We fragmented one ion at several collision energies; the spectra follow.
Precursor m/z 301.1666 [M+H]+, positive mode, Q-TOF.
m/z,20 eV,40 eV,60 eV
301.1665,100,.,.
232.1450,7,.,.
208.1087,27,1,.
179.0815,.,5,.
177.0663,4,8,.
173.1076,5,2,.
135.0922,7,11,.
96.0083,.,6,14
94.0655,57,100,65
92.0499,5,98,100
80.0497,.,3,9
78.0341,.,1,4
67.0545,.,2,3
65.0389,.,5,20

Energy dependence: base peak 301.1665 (C16H21N4O2+) at low CE -> 92.0499 (C6H6N+) at high CE.
fragments: 208.1087 C10H14N3O2+; 135.0922 C8H11N2+; 96.0083 C4H2NO2+; 94.0655 C6H8N+; 92.0499 C6H6N+; 65.0389 C5H5+
formula: C16H20N4O2
smiles: CN(Cc1cccnc1)CC1CCN(C(=O)c2ccon2)C1
name: methyl({[1-(1,2-oxazole-3-carbonyl)pyrrolidin-3-yl]methyl})[(pyridin-3-yl)methyl]amine
